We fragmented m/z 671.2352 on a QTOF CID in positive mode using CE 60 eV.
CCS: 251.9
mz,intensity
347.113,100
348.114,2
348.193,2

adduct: [2M+Na]+
formula: C17H16N4O3
